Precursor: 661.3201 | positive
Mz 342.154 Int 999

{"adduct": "[2M+Na]+", "formula": "C15H21N5O3", "fragments": "342.154 C15H21N5NaO3+", "rdbe": "8", "instrument": "Bruker timsTOF Pro 2", "collision_energy": "20 eV", "ccs": "243.1"}
